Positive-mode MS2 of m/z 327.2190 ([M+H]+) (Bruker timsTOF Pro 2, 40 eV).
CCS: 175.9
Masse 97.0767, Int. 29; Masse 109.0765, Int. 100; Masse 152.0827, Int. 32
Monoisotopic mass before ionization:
326.2107
What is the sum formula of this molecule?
C19H26N4O
Main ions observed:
152.0827 C7H10N3O+, 109.0765 C6H9N2+, 97.0767 C5H9N2+
Which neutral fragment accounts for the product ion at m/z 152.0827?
C12H17N
Which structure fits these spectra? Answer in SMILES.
Cc1c(CNC(=O)NC2CCC(Cc3ccccc3)C2)cnn1C
